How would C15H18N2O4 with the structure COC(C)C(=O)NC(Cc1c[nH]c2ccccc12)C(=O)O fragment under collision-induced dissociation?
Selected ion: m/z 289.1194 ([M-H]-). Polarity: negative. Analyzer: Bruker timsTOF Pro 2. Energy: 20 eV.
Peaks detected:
> 30 %: m/z 160.061 289.120
5–30 %: m/z 84.045 116.050 245.129
≤ 5 %: m/z 102.055 110.024 116.071 142.050 203.082 213.102
